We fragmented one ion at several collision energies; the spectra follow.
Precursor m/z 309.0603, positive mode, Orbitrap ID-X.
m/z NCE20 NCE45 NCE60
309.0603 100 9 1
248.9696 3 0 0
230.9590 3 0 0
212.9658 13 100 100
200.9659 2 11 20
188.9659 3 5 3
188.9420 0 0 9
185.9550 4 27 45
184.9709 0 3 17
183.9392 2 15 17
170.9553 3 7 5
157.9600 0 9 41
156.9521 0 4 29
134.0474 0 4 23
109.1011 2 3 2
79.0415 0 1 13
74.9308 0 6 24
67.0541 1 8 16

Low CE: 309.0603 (C14H18BrN2O+) most intense. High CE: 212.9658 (C7H6BrN2O+) most intense.
- Precursor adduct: [M+H]+
- Which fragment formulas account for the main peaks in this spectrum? 212.9658 C7H6BrN2O+; 200.9659 C6H6BrN2O+; 185.9550 C6H5BrNO+; 184.9709 C6H6BrN2+; 183.9392 C6H3BrNO+; 157.9600 C5H5BrN+; 156.9521 C5H4BrN+; 134.0474 C7H6N2O+
- Which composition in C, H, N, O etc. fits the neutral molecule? C14H17BrN2O
- Any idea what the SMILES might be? C(CC1=CCCCC1)NC(=O)c1cncc(Br)c1
